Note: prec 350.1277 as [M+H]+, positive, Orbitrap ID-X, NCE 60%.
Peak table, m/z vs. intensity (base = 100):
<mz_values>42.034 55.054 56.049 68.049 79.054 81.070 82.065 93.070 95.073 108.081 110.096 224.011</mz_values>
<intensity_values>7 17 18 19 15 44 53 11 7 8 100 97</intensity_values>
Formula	C17H20ClN3O3
Class	Benzoxazines / Benzoxazinones
Name	Azasetron
Smiles	CN1C(=O)COc2c(C(=O)NC3CN4CCC3CC4)cc(Cl)cc21
